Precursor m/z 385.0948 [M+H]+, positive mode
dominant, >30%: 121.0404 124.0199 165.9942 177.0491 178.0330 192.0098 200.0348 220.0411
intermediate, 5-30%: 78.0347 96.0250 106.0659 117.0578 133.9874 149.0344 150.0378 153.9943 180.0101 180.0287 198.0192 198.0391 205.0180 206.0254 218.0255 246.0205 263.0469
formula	C16H15F3N4O2S
precursor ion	C16H16F3N4O2S+
fragments	263.0469 C10H10F3N2OS+, 246.0205 C10H7F3NOS+, 220.0411 C9H9F3NS+, 218.0255 C9H7F3NS+, 206.0254 C8H7F3NS+, 192.0098 C7H5F3NS+, 165.9942 C5H3F3NS+, 149.0344 C7H5N2O2+
groups	amide, pyridine, piperidine, thiazole, trifluoromethyl
smiles	NC(=O)c1ccc(C(=O)N2CCCC(c3nc(C(F)(F)F)cs3)C2)cn1
instrument	Bruker timsTOF Pro 2
collision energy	60 eV
ccs	180.2
